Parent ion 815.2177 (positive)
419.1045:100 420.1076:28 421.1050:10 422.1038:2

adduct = [2M+Na]+
formula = C21H20N2O4S
precursor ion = C42H40N4NaO8S2+
instrument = Bruker timsTOF Pro 2
collision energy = 20 eV
ccs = 284.9
